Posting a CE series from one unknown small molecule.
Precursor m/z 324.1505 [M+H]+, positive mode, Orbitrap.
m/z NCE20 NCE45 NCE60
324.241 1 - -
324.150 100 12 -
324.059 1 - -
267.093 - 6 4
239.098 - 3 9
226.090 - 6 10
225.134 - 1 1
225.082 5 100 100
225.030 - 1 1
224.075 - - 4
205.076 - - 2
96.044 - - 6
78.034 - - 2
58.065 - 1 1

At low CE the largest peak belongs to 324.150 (C19H19FN3O+); by high CE, 225.082 (C14H10FN2+) is largest.
Q: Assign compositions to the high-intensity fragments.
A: 225.082 C14H10FN2+
Q: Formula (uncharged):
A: C19H18FN3O
Q: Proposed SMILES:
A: c1cc(-c2nc3ccccn3c2CCC(=O)NC2CC2)ccc1F
